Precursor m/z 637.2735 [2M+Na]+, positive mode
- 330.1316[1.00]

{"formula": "C16H21NO5", "rdbe": "7", "instrument": "Bruker timsTOF Pro 2", "collision_energy": "40 eV", "ccs": "257.5"}
